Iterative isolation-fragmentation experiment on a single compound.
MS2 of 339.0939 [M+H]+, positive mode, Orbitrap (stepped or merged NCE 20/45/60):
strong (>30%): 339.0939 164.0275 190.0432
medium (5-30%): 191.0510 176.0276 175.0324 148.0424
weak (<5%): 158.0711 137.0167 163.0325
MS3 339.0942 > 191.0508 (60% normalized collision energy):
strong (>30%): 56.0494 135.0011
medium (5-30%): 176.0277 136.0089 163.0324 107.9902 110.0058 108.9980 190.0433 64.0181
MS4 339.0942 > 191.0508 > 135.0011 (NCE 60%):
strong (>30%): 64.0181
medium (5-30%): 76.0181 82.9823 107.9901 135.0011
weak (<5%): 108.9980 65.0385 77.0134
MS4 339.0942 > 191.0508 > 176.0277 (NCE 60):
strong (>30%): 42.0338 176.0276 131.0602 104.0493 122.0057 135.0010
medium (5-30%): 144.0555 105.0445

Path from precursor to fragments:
C14H19N4O2S2+ -(C5H10NO2S)-> C9H9N3S+ -(C3H6N)-> C6H3N2S+
C14H19N4O2S2+ -(C5H10NO2S)-> C9H9N3S+ -(CH3)-> C8H6N3S+
formula: C14H18N4O2S2
smiles: n1cnc2ccsc2c1N1CC(CN(C)S(=O)(=O)C2CC2)C1
